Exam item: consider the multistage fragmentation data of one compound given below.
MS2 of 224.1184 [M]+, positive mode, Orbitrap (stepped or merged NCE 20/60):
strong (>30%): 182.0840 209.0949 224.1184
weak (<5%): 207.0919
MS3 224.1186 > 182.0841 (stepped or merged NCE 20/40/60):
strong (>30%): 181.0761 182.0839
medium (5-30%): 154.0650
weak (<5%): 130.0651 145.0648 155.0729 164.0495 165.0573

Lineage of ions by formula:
C14H14N3+ -(C2H4N)-> C12H10N2+
Question: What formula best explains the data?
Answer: C14H14N3+
Question: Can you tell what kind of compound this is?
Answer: Organoheterocyclic compounds > Quinolines and derivatives > Benzoquinolines
Question: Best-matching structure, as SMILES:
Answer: C[n+]1c2cc(N)ccc2cc2ccc(N)cc21
Question: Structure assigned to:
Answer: 3,6-Diamino-10-methylacridinium
